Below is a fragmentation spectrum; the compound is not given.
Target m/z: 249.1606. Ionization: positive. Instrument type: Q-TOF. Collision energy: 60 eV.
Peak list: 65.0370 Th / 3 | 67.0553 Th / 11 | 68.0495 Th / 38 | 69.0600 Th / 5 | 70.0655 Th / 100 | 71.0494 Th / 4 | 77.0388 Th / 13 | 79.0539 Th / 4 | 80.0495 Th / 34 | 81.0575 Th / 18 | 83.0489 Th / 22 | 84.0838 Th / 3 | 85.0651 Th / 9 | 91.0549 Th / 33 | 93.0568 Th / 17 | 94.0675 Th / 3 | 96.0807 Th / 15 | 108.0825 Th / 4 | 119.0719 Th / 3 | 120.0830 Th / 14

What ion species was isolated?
[M+H]+
Determine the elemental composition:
C14H20N2O2
What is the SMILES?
Cc1ccccc1NC(=O)CNCC1CCCO1
